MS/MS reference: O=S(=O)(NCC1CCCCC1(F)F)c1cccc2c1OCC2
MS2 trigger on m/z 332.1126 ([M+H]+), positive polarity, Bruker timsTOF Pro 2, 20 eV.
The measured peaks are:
mz,intensity,formula
183.0119,999,C8H7O3S+
212.0382,830,C9H10NO3S+
200.0381,143,C8H10NO3S+
332.1128,96,C15H20F2NO3S+
113.0767,59,C7H10F+
119.0491,37,C8H7O+
Collision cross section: 169.2
